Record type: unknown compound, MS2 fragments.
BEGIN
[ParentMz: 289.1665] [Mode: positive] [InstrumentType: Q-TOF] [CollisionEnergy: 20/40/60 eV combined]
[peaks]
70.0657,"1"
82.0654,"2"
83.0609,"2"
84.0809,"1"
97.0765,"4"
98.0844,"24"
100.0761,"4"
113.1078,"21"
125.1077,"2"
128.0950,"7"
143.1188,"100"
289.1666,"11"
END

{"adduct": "[M+H]+", "precursor_ion": "C15H21N4O2+", "fragments": "143.1188 C7H15N2O+; 113.1078 C6H13N2+; 98.0844 C5H10N2+", "formula": "C15H20N4O2", "groups": "alcohol; secondary amine; tertiary amine; benzene ring; piperazine", "smiles": "OCCC1CN(Cc2nc(-c3ccccc3)no2)CCN1"}
